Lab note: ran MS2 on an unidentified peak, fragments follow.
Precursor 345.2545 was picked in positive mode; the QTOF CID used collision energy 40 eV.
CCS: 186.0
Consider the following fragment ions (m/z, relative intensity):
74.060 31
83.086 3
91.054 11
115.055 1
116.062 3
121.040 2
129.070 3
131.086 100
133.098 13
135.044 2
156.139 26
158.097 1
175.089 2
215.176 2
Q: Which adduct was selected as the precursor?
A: [M+H]+
Q: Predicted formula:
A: C21H32N2O2
Q: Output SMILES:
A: C1(N(CCO)CC(=O)N(C)C2CCCc3ccccc32)CCC(C)C1
Q: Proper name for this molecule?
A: 2-[(2-hydroxyethyl)(3-methylcyclopentyl)amino]-N-methyl-N-(1,2,3,4-tetrahydronaphthalen-1-yl)acetamide
